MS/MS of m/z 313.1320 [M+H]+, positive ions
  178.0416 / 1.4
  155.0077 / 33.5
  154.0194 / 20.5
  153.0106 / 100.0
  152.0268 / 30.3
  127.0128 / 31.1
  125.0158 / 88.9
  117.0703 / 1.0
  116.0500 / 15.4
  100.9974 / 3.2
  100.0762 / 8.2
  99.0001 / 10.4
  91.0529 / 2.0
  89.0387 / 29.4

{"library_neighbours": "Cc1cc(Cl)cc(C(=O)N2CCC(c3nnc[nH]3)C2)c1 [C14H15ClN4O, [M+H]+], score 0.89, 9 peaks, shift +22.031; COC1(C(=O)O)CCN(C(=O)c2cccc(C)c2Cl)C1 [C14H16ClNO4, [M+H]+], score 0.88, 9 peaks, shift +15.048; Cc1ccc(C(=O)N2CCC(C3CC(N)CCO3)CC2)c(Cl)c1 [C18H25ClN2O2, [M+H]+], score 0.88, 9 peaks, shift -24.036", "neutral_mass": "312.1241", "candidate_formulas": "C15H21ClN2O3 (+2.1 ppm), C10H22Cl2N6O (+4.8 ppm), C16H24O2S2 (+9.5 ppm); 41 CHNOPSFCl formulas within 10 ppm", "formula": "C15H21ClN2O3", "groups": "amide, alcohol, tertiary amine, benzene ring, morpholine, aryl chloride", "smiles": "Cc1ccc(C(=O)NC(CO)CN2CCOCC2)c(Cl)c1", "instrument": "Bruker timsTOF Pro 2", "collision_energy": "60 eV", "ccs": "171.8"}
